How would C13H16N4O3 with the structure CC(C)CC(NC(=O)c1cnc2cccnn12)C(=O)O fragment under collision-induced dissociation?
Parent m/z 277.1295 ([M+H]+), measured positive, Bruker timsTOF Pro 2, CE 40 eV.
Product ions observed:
79.0296: I = 6 / 93.0453: I = 8 / 120.0560: I = 100 <C6H6N3+> / 146.0353: I = 5 <C7H4N3O+> / 148.0508: I = 5 <C7H6N3O+> / 163.0612: I = 4 <C7H7N4O+>
175.0619: I = 7 <C8H7N4O+> / 231.1243: I = 22 <C12H15N4O+>
Collision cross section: 170.0
